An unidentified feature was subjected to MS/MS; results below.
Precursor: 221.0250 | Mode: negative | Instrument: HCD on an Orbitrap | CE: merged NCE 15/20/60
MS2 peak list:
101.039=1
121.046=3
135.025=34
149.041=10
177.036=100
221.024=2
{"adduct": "[M-H]-", "neutral_mass": "222.0328", "formula": "C11H7FO4", "rdbe": "8", "groups": "carboxylic acid, benzene ring, aryl fluoride", "smiles": "c1(=O)oc2cc(F)ccc2c(C)c1C(=O)O", "name": "7-fluoro-4-methyl-2-oxo-2H-chromene-3-carboxylic acid"}
